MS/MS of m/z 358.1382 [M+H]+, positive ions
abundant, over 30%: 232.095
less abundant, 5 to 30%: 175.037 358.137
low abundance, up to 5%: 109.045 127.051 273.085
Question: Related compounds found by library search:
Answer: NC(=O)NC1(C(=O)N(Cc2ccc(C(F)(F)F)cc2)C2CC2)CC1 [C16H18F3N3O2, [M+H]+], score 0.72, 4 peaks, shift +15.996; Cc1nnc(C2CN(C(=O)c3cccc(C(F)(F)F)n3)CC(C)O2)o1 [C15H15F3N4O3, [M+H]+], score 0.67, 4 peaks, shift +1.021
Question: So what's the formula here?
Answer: C16H18F3N3O3
Question: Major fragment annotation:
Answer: 273.085 C12H12F3N2O2+; 232.095 C11H13F3NO+; 175.037 C8H6F3O+
Question: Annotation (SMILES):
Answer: CCC(NCc1ccccc1OC(F)(F)F)C(=O)Nc1cc(C)on1
Question: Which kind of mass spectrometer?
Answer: Bruker timsTOF Pro 2
Question: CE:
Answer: 20 eV
Question: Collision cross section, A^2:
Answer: 176.8
